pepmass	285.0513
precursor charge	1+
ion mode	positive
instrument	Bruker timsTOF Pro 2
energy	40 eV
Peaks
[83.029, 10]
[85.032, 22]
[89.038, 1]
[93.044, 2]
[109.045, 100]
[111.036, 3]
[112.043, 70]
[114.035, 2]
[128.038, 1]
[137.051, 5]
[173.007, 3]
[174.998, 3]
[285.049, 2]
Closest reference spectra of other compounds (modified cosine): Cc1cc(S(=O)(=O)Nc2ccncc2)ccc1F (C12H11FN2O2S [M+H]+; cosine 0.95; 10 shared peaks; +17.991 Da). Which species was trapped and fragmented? [M+H]+. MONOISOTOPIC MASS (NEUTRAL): 284.0431. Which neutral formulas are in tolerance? C17H7F3O (-3.1 ppm), C12H10F2N2O2S (+3.2 ppm), C8H17N2O3PS2 (+7.8 ppm); 51 CHNOPSFCl formulas within 10 ppm. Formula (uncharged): C12H10F2N2O2S. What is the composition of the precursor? C12H11F2N2O2S+. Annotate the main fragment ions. 111.036 C5H4FN2+; 109.045 C7H6F+. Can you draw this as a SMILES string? Cc1cc(S(=O)(=O)Nc2ccncc2F)ccc1F.
